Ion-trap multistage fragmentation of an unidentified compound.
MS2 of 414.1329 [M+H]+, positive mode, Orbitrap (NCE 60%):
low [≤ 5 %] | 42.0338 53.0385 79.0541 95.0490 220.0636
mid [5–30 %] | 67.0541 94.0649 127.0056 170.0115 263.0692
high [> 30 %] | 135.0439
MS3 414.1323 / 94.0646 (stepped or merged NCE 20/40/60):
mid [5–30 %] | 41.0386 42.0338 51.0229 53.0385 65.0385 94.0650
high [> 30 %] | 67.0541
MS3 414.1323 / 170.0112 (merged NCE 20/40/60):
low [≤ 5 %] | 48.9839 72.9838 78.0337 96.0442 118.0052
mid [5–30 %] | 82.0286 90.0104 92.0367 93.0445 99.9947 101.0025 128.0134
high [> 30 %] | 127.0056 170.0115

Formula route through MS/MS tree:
C20H21ClN5O3+, minus C14H13ClN4O3 gives C6H8N+
Q: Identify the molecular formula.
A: C20H20ClN5O3
Q: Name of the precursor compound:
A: N-[(2H-1,3-BENZODIOXOL-5-YL)METHYL]-1-{8-CHLORO-[1,2,4]TRIAZOLO[4,3-A]PYRIDIN-3-YL}PIPERIDINE-3-CARBOXAMIDE
Q: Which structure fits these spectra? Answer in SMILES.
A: c1(Cl)cccn2c(N3CCCC(C(=O)NCc4ccc5c(c4)OCO5)C3)nnc12
